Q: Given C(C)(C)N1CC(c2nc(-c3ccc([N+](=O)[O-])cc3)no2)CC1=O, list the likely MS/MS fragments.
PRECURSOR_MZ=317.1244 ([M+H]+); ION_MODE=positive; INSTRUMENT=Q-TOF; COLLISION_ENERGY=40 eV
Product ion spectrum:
dominant (30-100%): 84.045 [C4H6NO+] | intermediate (5-30%): 164.047 [C7H6N3O2+] 172.064 [C10H8N2O+] 275.077 [C12H11N4O4+] | minor (0-5%): 126.093 [C7H12NO+] 147.044 186.080 [C11H10N2O+] 218.057 [C10H8N3O3+]
